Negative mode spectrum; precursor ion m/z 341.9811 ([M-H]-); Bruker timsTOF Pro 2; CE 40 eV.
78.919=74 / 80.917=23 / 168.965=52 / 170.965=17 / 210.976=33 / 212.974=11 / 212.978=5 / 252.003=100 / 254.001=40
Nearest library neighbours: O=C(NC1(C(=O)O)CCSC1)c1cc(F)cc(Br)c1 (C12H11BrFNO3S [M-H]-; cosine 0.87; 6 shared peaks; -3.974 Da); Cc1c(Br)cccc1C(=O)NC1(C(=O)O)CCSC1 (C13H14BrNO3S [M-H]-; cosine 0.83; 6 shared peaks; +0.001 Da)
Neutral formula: C13H14BrNO3S
Structure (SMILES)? Cc1cc(Br)ccc1C(=O)NC1(C(=O)O)CCSC1
